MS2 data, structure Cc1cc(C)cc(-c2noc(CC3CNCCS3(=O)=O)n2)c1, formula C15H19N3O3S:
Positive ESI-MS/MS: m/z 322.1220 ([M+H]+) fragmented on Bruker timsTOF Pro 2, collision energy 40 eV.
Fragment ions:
82.066   5 "C5H8N+"; 96.045   100; 105.071   26 "C8H9+"; 111.068   4; 147.092   52 "C9H11N2+"; 185.108   4 "C12H13N2+"
CCS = 174.5
